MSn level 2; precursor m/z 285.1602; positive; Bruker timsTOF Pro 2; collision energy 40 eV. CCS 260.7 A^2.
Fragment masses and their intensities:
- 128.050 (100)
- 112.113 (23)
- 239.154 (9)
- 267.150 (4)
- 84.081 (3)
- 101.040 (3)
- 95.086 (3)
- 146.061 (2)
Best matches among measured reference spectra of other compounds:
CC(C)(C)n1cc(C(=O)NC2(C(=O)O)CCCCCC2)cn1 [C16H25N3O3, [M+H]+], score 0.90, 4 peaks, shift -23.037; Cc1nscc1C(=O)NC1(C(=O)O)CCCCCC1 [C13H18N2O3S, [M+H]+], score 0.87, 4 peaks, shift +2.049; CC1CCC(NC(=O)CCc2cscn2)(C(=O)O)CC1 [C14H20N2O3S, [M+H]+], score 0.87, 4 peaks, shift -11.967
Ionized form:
[M+H]+
Best-fit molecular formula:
C17H20N2O2
Exercise: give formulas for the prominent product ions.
267.150 C17H19N2O+, 239.154 C16H19N2+, 128.050 C9H6N+, 112.113 C7H14N+, 84.081 C5H10N+
2D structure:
CC(O)C1CCCCN1C(=O)c1nccc2ccccc12
